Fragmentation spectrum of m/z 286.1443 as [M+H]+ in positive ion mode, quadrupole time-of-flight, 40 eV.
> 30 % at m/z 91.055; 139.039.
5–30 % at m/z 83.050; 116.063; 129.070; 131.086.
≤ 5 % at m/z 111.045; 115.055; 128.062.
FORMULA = C17H19NO3
SMILES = Cc1cc(CO)oc1C(=O)NCC1CC1c1ccccc1
